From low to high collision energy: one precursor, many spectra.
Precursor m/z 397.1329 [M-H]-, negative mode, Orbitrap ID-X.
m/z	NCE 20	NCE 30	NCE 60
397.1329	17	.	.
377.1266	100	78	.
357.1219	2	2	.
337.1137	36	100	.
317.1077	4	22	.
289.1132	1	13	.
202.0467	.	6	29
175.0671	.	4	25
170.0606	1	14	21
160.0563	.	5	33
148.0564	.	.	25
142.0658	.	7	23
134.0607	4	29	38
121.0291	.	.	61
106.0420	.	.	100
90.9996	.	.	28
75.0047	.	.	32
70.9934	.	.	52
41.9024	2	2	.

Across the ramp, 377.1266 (C20H17F4N2O-) is the base peak at the low end and 106.0420 (C7H6O-) at the high end.
Question: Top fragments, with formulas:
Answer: 377.1266 C20H17F4N2O-, 337.1137 C20H15F2N2O-, 175.0671 C10H8FN2-, 160.0563 C10H7FN-, 148.0564 C9H7FN-, 142.0658 C10H8N-, 134.0607 C8H8NO-, 106.0420 C7H6O-
Question: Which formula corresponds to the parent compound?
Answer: C20H19F5N2O
Question: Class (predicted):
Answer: Tryptamines and derivatives
Question: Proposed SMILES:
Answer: Fc1ccc2c(CCNCc3cccc(OCC(F)(F)C(F)F)c3)c[nH]c2c1
Question: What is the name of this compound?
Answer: Idalopirdine
